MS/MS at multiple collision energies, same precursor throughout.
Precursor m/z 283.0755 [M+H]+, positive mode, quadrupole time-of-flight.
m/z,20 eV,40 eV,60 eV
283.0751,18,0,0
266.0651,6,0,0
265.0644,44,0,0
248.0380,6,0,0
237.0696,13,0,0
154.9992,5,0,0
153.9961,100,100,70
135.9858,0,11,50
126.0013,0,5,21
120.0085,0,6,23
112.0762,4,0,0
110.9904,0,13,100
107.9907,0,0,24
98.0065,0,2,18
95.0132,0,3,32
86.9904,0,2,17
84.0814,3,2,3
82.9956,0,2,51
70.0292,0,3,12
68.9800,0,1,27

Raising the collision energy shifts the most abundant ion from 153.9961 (C6H4NO2S+) to 110.9904 (C5H3OS+).
{"formula": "C12H14N2O4S", "smiles": "NC(=O)c1csc(C(=O)N2CCCC(C(=O)O)C2)c1", "name": "1-(4-carbamoylthiophene-2-carbonyl)piperidine-3-carboxylic acid"}
